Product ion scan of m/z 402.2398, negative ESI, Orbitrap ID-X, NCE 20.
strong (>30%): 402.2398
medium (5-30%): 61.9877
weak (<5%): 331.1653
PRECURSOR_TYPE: [M-H]-. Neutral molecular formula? C22H33N3O4. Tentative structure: Cc1[nH]c(C(=O)N2CCC(CC(=O)N3CCCC3)CC2)c(C)c1C(=O)OC(C)C. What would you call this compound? PROPAN-2-YL 2,4-DIMETHYL-5-{4-[2-OXO-2-(PYRROLIDIN-1-YL)ETHYL]PIPERIDINE-1-CARBONYL}-1H-PYRROLE-3-CARBOXYLATE.
